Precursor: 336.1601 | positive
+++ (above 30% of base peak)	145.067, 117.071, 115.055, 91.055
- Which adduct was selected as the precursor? [M+H]+
- Predicted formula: C21H21NO3
- Interpreted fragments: 145.067 C10H9O+, 117.071 C9H9+, 115.055 C9H7+
- Count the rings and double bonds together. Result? 12
- Connectivity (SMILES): O=C(c1ccc2c(c1)CCC2)N1CCC(C(=O)O)(c2ccccc2)C1
- Identify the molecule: 1-(2,3-dihydro-1H-indene-5-carbonyl)-3-phenylpyrrolidine-3-carboxylic acid
- MS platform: Bruker timsTOF Pro 2
- Which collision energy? 60 eV
- CCS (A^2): 183.8
